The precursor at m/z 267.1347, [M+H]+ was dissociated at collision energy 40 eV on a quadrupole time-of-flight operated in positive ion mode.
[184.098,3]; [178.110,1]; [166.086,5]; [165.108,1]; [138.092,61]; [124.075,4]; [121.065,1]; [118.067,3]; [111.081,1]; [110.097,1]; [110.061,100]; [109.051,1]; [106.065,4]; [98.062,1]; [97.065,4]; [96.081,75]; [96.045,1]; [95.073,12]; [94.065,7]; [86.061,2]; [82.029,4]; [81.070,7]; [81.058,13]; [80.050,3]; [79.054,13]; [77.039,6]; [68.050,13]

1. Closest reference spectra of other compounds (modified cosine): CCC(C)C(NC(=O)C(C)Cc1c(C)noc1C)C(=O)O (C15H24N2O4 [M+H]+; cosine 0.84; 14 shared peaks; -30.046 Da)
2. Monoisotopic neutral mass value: 266.1267
3. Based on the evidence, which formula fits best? C13H18N2O4
4. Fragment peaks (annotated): 166.086 C9H12NO2+; 138.092 C8H12NO+; 110.061 C6H8NO+; 96.081 C6H10N+; 95.073 C6H9N+; 94.065 C6H8N+; 81.058 C5H7N+; 68.050 C4H6N+
5. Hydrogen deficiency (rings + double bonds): 6
6. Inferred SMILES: C(C)(Cc1c(C)noc1C)C(=O)NC1(C(=O)O)CC1
